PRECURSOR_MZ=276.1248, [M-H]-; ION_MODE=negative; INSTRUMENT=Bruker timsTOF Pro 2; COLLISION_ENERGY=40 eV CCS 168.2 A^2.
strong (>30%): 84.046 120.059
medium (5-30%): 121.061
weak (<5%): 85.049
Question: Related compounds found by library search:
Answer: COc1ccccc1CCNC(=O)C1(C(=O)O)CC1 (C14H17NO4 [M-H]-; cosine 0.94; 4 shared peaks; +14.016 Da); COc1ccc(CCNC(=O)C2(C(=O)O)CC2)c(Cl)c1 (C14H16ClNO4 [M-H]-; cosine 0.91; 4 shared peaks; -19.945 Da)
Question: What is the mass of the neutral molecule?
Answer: 277.1314
Question: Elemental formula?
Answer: C15H19NO4
Question: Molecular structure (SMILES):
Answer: COc1ccc(C)cc1CCNC(=O)C1(C(=O)O)CC1
